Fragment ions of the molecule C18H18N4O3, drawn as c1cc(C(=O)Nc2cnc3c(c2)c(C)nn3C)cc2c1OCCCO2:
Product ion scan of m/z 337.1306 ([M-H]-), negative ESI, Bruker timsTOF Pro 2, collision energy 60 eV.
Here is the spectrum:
TALL: 93.034 / 105.034 / 146.060 / 173.047
MEDIUM: 105.021 / 108.021 / 120.056 / 121.031
Collision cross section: 190.4
